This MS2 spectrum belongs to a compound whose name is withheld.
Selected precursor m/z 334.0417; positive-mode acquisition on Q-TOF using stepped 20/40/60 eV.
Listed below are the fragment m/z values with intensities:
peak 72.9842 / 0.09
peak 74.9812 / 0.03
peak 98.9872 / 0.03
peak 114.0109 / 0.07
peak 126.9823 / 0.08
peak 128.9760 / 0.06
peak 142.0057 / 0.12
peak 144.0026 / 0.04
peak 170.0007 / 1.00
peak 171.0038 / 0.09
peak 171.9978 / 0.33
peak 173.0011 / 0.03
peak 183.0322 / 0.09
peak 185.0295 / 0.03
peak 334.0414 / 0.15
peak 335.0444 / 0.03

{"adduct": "[M+H]+", "formula": "C15H12ClN3O2S", "smiles": "COc1ncc(C(=O)N(C)c2nc3ccccc3s2)cc1Cl"}
